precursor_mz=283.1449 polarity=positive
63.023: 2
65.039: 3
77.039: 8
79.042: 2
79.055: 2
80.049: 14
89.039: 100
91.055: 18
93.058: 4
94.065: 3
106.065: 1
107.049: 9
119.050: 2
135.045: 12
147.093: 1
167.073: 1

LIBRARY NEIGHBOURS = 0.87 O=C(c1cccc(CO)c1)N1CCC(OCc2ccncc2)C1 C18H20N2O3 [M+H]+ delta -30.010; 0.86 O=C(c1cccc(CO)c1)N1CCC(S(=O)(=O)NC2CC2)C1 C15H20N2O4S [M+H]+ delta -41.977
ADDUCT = [M+H]+
FORMULA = C17H18N2O2
DIAGNOSTIC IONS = 91.055 = benzyl/tropylium, 77.039 = phenyl
GROUPS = amide, alcohol, benzene ring, pyridine, pyrrolidine
SMILES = C1(c2ccncc2)CCCN1C(=O)c1cccc(CO)c1
INSTRUMENT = Bruker timsTOF Pro 2
COLLISION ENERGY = 60 eV
CCS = 173.5
